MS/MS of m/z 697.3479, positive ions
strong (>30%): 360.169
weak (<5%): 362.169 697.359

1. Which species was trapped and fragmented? [2M+Na]+
2. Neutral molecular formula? C20H23N3O2
3. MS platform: Bruker timsTOF Pro 2
4. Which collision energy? 20 eV
5. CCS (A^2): 246.4
